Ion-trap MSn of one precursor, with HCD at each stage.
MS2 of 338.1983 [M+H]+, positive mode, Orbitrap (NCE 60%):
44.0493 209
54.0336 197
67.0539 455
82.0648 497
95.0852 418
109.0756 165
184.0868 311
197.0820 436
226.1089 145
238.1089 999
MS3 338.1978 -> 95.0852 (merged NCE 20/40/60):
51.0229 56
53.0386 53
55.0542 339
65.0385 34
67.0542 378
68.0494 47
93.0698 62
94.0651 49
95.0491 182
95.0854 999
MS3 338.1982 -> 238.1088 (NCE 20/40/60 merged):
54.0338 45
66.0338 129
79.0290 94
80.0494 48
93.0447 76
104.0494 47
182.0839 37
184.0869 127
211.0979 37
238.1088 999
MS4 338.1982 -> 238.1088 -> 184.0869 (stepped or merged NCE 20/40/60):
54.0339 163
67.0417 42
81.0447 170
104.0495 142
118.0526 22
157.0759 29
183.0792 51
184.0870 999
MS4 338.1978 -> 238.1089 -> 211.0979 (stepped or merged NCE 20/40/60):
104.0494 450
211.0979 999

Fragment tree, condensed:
C19H24N5O+ -(C12H13N5O)-> C7H11+
C19H24N5O+ -(C6H12O)-> C13H12N5+ -(C2H2N2)-> C11H10N3+
C19H24N5O+ -(C6H12O)-> C13H12N5+ -(CHN)-> C12H11N4+
1. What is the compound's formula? C19H23N5O
2. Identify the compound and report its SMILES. CN(CC1CCCCC1O)c1ccc2nnc(-c3ccccc3)n2n1
